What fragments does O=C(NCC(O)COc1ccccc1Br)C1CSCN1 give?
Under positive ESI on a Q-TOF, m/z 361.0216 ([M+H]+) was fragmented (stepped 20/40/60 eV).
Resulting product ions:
88.021:100[C3H6NS+] 131.049:27[C9H7O+] 132.058:19[C9H8O+] 143.082:9[C6H11N2O2+] 189.071:29[C7H13N2O2S+] 246.013:57[C9H13BrNO2+] 255.998:15[C10H11BrNO2+] 258.011:15[C10H13BrNO2+] 343.014:17[C13H16BrN2O2S+] 343.997:16[C13H15BrNO3S+] 361.022:29[C13H18BrN2O3S+]
Ion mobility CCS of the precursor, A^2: 171.5
